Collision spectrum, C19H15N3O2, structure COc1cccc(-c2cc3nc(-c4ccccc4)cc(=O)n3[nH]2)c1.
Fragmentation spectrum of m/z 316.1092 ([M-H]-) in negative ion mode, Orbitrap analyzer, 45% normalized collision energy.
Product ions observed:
Dominant [>30%]: 273.0811, 301.0845 [C18H11N3O2-]
Intermediate [5-30%]: 272.0707, 316.1081 [C19H14N3O2-]
Minor [<5%]: 244.0757
